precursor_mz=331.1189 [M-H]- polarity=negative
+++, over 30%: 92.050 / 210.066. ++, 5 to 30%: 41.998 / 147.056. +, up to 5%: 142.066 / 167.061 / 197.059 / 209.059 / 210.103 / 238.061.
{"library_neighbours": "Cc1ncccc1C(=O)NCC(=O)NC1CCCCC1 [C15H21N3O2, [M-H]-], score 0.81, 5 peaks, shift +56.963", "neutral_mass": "332.1273", "formula": "C19H16N4O2", "smiles": "O=c1c2cnc3ccc(C)cc3c2[nH]n1CC(=O)Nc1ccccc1", "name": "2-{8-METHYL-3-OXO-2H,3H,5H-PYRAZOLO[4,3-C]QUINOLIN-2-YL}-N-PHENYLACETAMIDE", "instrument": "Orbitrap ID-X", "collision_energy": "60% (normalized)"}
